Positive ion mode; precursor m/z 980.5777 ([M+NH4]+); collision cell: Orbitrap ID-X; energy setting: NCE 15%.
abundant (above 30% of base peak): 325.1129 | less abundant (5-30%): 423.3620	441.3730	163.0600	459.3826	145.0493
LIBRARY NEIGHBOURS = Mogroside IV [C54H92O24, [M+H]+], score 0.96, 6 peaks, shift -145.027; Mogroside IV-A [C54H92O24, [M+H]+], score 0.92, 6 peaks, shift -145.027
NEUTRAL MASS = 962.5450
FORMULA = C48H82O19
CLASS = Lipids and lipid-like molecules / Steroids and steroid derivatives
GROUPS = alcohol, glycoside, steroid-type tetracycle
NAME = Mogroside III A1
SMILES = CC(CCC(OC1OC(COC2OC(CO)C(O)C(O)C2O)C(O)C(O)C1OC1OC(CO)C(O)C(O)C1O)C(C)(C)O)C1CCC2(C)C3CC=C4C(CCC(O)C4(C)C)C3(C)C(O)CC12C
